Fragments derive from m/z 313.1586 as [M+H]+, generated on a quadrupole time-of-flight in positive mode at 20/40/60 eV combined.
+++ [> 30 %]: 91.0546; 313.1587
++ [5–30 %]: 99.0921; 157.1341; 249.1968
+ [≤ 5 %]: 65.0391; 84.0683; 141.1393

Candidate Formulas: C15H21F5O (+0.2 ppm), C15H24N2O3S (+1.8 ppm), C17H25ClO3 (+6.7 ppm); 35 CHNOPSFCl formulas within 10 ppm
Formula: C15H24N2O3S
Fragments: 157.1341 C8H17N2O+; 99.0921 C5H11N2+; 91.0546 C7H7+
Smiles: CCC(O)CN1CCN(S(=O)(=O)Cc2ccccc2)CC1
